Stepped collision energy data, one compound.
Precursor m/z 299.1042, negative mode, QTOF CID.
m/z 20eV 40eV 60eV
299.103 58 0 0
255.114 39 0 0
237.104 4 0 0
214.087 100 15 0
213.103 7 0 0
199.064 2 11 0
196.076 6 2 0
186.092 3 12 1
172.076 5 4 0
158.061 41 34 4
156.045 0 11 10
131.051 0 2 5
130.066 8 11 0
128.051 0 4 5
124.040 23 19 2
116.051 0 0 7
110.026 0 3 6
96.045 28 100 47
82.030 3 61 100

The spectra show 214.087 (C13H12NO2-) as the strongest signal at low energy, with 82.030 (C4H4NO-) taking its place at high energy.
Adduct: [M-H]-
Fragments: 255.114 C15H15N2O2-; 214.087 C13H12NO2-; 199.064 C12H9NO2-; 158.061 C10H8NO-; 156.045 C10H6NO-; 130.066 C9H8N-; 124.040 C6H6NO2-; 96.045 C5H6NO-
Formula: C16H16N2O4
Smiles: Cc1nc(C)c(C(=O)N2Cc3ccccc3CC2C(=O)O)o1
